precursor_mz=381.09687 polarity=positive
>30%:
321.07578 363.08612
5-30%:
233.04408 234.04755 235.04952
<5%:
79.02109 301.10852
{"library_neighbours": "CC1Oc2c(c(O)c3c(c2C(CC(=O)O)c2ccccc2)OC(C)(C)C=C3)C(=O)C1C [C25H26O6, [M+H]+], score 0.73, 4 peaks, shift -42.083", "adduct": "[M+H-H2O]+", "formula": "C21H18O8", "fragments": "363.08612 C21H15O6+, 321.07578 C19H13O5+, 233.04408 C12H9O5+", "name": "Daunomycinone", "smiles": "COc1cccc2c1C(=O)c1c(O)c3c(c(O)c1C2=O)CC(O)(C(C)=O)CC3O", "instrument": "Orbitrap ID-X", "collision_energy": "20% (normalized)"}
